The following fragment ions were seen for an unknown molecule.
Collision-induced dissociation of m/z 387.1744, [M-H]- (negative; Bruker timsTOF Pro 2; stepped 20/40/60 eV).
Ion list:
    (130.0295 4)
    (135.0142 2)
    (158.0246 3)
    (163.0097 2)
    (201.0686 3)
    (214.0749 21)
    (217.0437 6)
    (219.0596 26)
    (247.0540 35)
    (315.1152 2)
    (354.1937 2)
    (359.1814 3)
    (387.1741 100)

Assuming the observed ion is [M-H]-, M is 387.1744 + 1.0073 = 388.1817 Da.
Searched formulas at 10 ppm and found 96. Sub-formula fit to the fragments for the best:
C21H28N2O3S -1.0 ppm, 97%
C16H29ClN6OS +1.2 ppm, 92%
C15H29N6O2PS +1.7 ppm, 97%
C14H28N8OS2 -2.8 ppm, 93%
C14H25FN8O2S +3.0 ppm, 97%
Coverage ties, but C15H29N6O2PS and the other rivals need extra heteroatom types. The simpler C21H28N2O3S is right (-1.0 ppm; RDBE 9).
Explained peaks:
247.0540 C12H11N2O2S-, loss of C9H16O
219.0596 C11H11N2OS-, loss of C10H16O2
217.0437 C11H9N2OS-, loss of C10H18O2
214.0749 C12H10N2O2-, loss of C9H17OS
158.0246 C9H4NO2-, loss of C12H23NOS
130.0295 C8H4NO-, loss of C13H23NO2S
Structure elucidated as CCOC1CC(N(C)C(=O)c2ccc3c(c2)NC(=O)CS3)C12CCCCC2; its formula is C21H28N2O3S.
